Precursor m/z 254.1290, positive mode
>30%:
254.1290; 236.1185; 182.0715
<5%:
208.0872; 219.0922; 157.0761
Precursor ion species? [M+H]+. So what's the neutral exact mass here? 253.1215. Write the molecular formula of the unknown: C15H15N3O. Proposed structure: N#Cc1cc2ccccc2nc1N1CCC(O)CC1. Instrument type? Orbitrap ID-X. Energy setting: NCE 20.
